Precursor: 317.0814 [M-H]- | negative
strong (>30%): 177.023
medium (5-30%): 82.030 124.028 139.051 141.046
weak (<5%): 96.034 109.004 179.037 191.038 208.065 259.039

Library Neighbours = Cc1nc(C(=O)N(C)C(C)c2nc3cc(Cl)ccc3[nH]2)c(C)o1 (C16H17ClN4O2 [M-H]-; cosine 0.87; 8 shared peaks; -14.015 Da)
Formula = C15H15ClN4O2
Fragments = 177.023 C9H6ClN2-; 139.051 C6H7N2O2-; 82.030 C4H4NO-
Smiles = Cc1nc(C(=O)N(C)C(C)c2nc3cc(Cl)ccc3[nH]2)co1
Instrument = Bruker timsTOF Pro 2
Collision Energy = 40 eV
Ccs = 178.2
